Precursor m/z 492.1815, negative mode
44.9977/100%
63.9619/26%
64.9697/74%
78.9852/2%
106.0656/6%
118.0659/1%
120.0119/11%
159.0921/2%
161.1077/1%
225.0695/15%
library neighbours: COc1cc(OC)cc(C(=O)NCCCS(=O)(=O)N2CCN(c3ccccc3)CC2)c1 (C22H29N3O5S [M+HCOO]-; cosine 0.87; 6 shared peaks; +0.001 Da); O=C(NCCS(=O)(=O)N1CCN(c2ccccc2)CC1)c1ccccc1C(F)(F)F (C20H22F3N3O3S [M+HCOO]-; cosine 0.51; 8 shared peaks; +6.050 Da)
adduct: [M+HCOO]-
neutral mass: 447.1828
formula: C22H29N3O5S
fragments: 225.0695 C10H13N2O2S-; 120.0119 C3H6NO2S-; 106.0656 C7H8N-; 64.9697 HO2S-; 63.9619 O2S-
smiles: c1ccc(N2CCN(S(=O)(=O)CCNC(=O)Cc3ccc(OC)c(OC)c3)CC2)cc1
instrument: Orbitrap ID-X
collision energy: NCE 60%
